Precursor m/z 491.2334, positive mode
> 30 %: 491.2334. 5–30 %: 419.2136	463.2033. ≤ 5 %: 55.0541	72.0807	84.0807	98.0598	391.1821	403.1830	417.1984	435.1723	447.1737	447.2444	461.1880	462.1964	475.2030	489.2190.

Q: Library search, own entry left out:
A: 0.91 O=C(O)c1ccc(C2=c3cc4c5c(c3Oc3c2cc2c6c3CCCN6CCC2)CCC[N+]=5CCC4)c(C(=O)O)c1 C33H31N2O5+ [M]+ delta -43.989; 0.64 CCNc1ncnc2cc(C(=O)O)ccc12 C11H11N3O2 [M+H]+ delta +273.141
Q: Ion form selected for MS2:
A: [M]+
Q: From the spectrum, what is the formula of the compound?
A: C32H31N2O3+
Q: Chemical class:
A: Organoheterocyclic compounds > Benzopyrans > 1-benzopyrans
Q: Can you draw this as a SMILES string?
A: O=C(O)c1ccccc1C1=c2cc3c4c(c2Oc2c1cc1c5c2CCCN5CCC1)CCC[N+]=4CCC3
Q: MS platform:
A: Orbitrap ID-X
Q: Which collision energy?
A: NCE 20/60/75 merged
